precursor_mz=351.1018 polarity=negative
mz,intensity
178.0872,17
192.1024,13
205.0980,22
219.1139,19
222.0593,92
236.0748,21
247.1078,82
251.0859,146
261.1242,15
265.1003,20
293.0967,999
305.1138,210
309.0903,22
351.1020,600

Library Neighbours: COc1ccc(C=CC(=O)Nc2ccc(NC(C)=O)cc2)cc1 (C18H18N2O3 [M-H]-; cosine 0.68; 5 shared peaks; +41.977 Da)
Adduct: [M-H]-
Formula: C16H20N2O5S
Groups: carboxylic acid; amide; thioether; benzene ring
Smiles: CC(=O)N1CSCC1C(=O)NCCc1ccc(OCC(=O)O)cc1
Instrument: Bruker timsTOF Pro 2
Collision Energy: 20 eV
Ccs: 186.8
